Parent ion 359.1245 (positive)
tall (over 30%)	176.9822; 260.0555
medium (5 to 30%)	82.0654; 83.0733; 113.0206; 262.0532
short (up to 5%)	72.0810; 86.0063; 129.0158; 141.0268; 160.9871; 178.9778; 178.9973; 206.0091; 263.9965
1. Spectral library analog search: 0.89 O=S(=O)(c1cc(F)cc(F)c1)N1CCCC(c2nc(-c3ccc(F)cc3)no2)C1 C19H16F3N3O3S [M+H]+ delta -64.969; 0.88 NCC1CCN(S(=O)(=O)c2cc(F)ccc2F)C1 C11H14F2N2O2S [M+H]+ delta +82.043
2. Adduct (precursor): [M+H]+
3. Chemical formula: C16H20F2N2O3S
4. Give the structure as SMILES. O=C(C1CCCCN1S(=O)(=O)c1cc(F)ccc1F)N1CCCC1
5. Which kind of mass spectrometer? Bruker timsTOF Pro 2
6. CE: 40 eV
7. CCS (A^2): 172.9
